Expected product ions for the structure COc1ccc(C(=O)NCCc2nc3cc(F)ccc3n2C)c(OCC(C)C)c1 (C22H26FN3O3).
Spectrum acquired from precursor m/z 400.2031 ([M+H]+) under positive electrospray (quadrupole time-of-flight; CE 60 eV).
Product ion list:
mass_to_charge=95.050; ab=13 / mass_to_charge=108.021; ab=4 / mass_to_charge=121.065; ab=5 / mass_to_charge=123.045; ab=4 / mass_to_charge=137.059; ab=7 / mass_to_charge=149.056; ab=3 / mass_to_charge=151.040; ab=100 / mass_to_charge=177.083; ab=19
